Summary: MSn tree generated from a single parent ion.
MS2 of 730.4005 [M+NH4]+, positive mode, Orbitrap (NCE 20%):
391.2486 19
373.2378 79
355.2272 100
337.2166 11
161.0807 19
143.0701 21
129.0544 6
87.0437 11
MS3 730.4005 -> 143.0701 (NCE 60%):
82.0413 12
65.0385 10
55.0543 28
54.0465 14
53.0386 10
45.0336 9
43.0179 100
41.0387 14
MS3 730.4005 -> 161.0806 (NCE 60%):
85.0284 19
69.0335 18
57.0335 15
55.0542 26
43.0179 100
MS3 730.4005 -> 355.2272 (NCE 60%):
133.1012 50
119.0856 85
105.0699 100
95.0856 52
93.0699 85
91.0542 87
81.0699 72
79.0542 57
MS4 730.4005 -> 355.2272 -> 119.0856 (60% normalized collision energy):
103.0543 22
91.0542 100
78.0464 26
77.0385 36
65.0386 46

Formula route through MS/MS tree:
C36H60NO14+ -(C29H49NO11)-> C7H11O3+
C36H60NO14+ -(C29H47NO10)-> C7H13O4+
C36H60NO14+ -(C13H29NO11)-> C23H31O3+ -(C14H20O3)-> C9H11+
FORMULA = C36H56O14
SMILES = COC1C(O)C(OC2CC(O)C3(C)C(CCC4C3CCC3(C)C(C5=CC(=O)OC5)CCC43O)C2)OC(C)C1OC1OC(CO)C(O)C(O)C1O
NAME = Acobioside a
REPORTED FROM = Acokanthera oblongifolia
